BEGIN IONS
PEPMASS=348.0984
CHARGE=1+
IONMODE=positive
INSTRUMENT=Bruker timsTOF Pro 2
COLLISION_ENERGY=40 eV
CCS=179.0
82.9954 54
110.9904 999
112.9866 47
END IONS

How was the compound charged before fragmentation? [M+H]+
Chemical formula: C17H15F2N3OS
Substructure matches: amide; aniline nitrogen; nitrile; benzene ring; thiophene; aryl fluoride
Best-matching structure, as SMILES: N#Cc1cc(F)c(N2CCCN(C(=O)c3ccsc3)CC2)c(F)c1
